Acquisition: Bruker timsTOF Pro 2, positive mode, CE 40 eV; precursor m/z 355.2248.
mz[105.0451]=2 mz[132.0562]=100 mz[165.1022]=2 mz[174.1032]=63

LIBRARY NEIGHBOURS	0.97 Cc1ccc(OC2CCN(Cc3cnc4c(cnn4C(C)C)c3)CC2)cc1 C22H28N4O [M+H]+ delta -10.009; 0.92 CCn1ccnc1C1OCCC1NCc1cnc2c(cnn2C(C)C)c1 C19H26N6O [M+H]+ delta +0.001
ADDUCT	[M+H]+
NEUTRAL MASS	354.2168
FORMULA	C19H26N6O
FRAGMENTS	174.1032 C10H12N3+, 132.0562 C7H6N3+
SMILES	CC(C)n1ncc2cc(CNC3CCCOC3c3nccn3C)cnc21
NAME	(2S,3S)-2-(1-methyl-1H-imidazol-2-yl)-N-{[1-(propan-2-yl)-1H-pyrazolo[3,4-b]pyridin-5-yl]methyl}oxan-3-amine
